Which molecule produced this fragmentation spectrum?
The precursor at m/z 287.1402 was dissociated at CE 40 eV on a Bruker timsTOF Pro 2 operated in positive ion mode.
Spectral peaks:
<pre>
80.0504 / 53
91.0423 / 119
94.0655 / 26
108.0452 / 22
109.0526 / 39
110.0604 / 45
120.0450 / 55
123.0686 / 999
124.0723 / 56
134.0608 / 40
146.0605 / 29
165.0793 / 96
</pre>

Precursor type [M+H]+; M(neutral) = 287.1402 - 1.0073 = 286.1329 Da.
My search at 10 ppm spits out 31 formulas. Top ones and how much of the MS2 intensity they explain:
C9H18N8OS +1.7 ppm, 96%
C16H18N2O3 +4.1 ppm, 96%
C10H19N6O2P +7.7 ppm, 96%
C9H15FN8O2 +9.5 ppm, 96%
Rather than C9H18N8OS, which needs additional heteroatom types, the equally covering C16H18N2O3 is selected (+4.1 ppm, RDBE 9).
The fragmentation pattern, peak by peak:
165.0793 C9H11NO2+, loss of C7H8NO
134.0608 C8H8NO+, loss of C8H11NO2
123.0686 C7H9NO+, loss of C9H10NO2
120.0450 C7H6NO+, loss of C9H13NO2
110.0604 C6H8NO+, loss of C10H11NO2
109.0526 C6H7NO+, loss of C10H12NO2
91.0423 C6H5N+, loss of C10H14NO3
80.0504 C5H6N+, loss of C11H13NO3
Q: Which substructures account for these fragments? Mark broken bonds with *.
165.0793 *N1CC(CO)Oc2ccccc21
134.0608 *C1CN(*)c2ccccc2O1
123.0686 *Cc1ccnc(OC)c1
120.0450 *Cc1ccnc(OC)c1
Annotated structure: {4-[(2-methoxypyridin-4-yl)methyl]-3,4-dihydro-2H-1,4-benzoxazin-2-yl}methanol (C16H18N2O3), COc1cc(CN2CC(CO)Oc3ccccc32)ccn1
